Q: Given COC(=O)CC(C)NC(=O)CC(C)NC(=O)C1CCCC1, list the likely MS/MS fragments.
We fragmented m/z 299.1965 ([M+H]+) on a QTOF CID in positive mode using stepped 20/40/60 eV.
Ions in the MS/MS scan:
  peak 69.071 / 26 (C5H9+)
  peak 86.061 / 128 (C4H8NO+)
  peak 97.066 / 61 (C6H9O+)
  peak 102.056 / 34 (C4H8NO2+)
  peak 114.092 / 77 (C6H12NO+)
  peak 118.087 / 103 (C5H12NO2+)
  peak 128.071 / 47 (C6H10NO2+)
  peak 140.108 / 219 (C8H14NO+)
  peak 154.087 / 81 (C8H12NO2+)
  peak 160.098 / 29 (C7H14NO3+)
  peak 182.119 / 999 (C10H16NO2+)
  peak 186.113 / 65 (C9H16NO3+)
  peak 203.140 / 106 (C9H19N2O3+)
  peak 267.171 / 40 (C14H23N2O3+)
  peak 299.197 / 90 (C15H27N2O4+)
Collision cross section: 178.6
